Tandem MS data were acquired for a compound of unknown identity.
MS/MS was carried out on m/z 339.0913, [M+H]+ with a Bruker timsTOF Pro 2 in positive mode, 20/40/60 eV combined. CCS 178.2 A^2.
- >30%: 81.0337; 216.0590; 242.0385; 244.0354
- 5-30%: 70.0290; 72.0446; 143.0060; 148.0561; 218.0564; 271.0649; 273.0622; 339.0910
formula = C16H16ClFN2O3
smiles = O=C(NCc1ccco1)N1CCOC(c2ccc(F)c(Cl)c2)C1
name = 2-(3-chloro-4-fluorophenyl)-N-[(furan-2-yl)methyl]morpholine-4-carboxamide
